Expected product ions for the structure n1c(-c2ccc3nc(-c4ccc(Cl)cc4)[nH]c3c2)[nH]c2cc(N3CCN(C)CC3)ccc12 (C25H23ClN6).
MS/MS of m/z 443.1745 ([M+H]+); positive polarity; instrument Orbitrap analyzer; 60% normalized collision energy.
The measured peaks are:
{386.1183  1.00, 58.0650  0.85, 131.0603  0.72, 443.1760  0.65, 133.0760  0.60, 70.0649  0.54, 358.0877  0.54, 372.1020  0.53, 72.0806  0.47, 384.1026  0.44, 344.0834  0.42, 106.0649  0.41, 167.1180  0.39, 104.0493  0.20, 139.1230  0.18, 56.0493  0.16, 345.0909  0.14, 357.0909  0.14, 42.0338  0.13}
